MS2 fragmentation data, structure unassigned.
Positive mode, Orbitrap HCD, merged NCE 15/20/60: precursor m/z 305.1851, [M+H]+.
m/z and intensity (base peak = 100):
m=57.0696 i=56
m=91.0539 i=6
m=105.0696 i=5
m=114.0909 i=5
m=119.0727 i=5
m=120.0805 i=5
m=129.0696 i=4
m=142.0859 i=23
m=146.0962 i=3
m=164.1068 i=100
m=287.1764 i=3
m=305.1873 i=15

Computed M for [M+H]+: 305.1851 - 1.0073 = 304.1778
With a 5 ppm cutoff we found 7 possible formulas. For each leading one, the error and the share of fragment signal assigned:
C11H25N6O2P +0.5 ppm, 95%
C15H26F2N2S -2.1 ppm, 36%
C10H21FN8O2 +2.2 ppm, 95%
C17H24N2O3 -2.9 ppm, 99%
Result: C17H24N2O3 explains the most MS/MS signal at -2.9 ppm, RDBE 7.
Explained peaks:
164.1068 C10H14NO+, loss of C7H11NO2
142.0859 C7H12NO2+, loss of C10H13NO
129.0696 C10H9+, loss of C7H16N2O3
120.0805 C8H10N+, loss of C9H15NO3
119.0727 C8H9N+, loss of C9H16NO3
114.0909 C6H12NO+, loss of C11H13NO2
105.0696 C8H9+, loss of C9H16N2O3
91.0539 C7H7+, loss of C10H18N2O3; benzyl/tropylium
57.0696 C4H9+, loss of C13H16N2O3; butyl cation
Explained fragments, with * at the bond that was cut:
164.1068 *N1CCOC(c2ccccc2)C1
142.0859 *C(=O)CNC(=O)C(C)(C)C
114.0909 *CNC(=O)C(C)(C)C
105.0696 *CC(*)c1ccccc1
Compound: CC(C)(C)C(=O)NCC(=O)N1CCOC(c2ccccc2)C1; Formula: C17H24N2O3
